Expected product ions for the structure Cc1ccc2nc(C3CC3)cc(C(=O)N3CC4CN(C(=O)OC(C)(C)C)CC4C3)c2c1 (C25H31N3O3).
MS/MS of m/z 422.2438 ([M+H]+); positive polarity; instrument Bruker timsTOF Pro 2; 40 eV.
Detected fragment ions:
1) pk 182.0975 2 [C13H12N+]
2) pk 184.1130 10 [C13H14N+]
3) pk 210.0923 4 [C14H12NO+]
4) pk 322.1925 100 [C20H24N3O+]
5) pk 366.1819 23 [C21H24N3O3+]
Ion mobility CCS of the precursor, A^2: 203.2
